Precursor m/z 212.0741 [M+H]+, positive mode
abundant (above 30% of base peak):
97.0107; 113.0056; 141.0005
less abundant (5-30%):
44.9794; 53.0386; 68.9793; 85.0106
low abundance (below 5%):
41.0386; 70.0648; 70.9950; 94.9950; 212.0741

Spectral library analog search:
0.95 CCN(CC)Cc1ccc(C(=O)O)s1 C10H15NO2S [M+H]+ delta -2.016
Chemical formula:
C10H13NO2S
Q: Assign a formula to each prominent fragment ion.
141.0005 C6H5O2S+, 113.0056 C5H5OS+, 97.0107 C5H5S+, 85.0106 C4H5S+, 53.0386 C4H5+
Structural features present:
carboxylic acid, tertiary amine, pyrrolidine, thiophene
In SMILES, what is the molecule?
O=C(O)c1ccc(CN2CCCC2)s1
Which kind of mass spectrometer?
Orbitrap ID-X, MSn scans merged into one pseudo-MS2
CE:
merged NCE 20/30/40/60
